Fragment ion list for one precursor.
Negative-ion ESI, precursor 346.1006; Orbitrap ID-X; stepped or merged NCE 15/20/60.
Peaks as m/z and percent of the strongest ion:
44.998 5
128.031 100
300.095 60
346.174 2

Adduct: [M+HCOO]-
Formula: C16H13F2N3O
Smiles: Cn1cc(NC(=O)Nc2ccc(F)c(F)c2)c2ccccc21
Name: 1-(3,4-difluorophenyl)-3-(1-methyl-1H-indol-3-yl)urea
